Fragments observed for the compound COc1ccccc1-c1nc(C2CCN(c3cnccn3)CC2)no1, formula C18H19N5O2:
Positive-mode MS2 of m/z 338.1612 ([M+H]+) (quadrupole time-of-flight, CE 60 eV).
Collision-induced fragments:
> 135.0451:1.000
> 77.0391:0.767 C6H5+
> 92.0263:0.337 C4H2N3+
> 108.0569:0.290 C5H6N3+
> 81.0454:0.245 C4H5N2+
> 82.0656:0.133 C5H8N+
> 120.0214:0.096
> 79.0546:0.069 C6H7+
> 160.0880:0.061 C9H10N3+
> 107.0569:0.060
> 79.0297:0.060 C4H3N2+
> 121.0287:0.060
> 105.0340:0.059 C7H5O+
> 80.0501:0.058 C5H6N+
> 134.0720:0.047 C7H8N3+
CCS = 175.4
